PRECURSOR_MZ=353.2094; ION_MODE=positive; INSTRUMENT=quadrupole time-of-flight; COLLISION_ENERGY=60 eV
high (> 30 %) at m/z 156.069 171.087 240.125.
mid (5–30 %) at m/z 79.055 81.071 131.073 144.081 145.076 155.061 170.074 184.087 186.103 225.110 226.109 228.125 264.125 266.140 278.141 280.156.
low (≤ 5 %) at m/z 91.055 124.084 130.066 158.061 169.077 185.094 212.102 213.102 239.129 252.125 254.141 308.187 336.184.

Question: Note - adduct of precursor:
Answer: [M+H]+
Question: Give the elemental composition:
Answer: C19H24N6O
Question: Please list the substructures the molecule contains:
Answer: amide; aniline nitrogen; benzene ring; indole; piperidine
Question: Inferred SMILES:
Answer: Cn1c(-c2cn(C)c3ccccc23)nnc1N1CCCC(CC(N)=O)C1
Question: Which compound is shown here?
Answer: 2-{1-[4-methyl-5-(1-methyl-1H-indol-3-yl)-4H-1,2,4-triazol-3-yl]piperidin-3-yl}acetamide
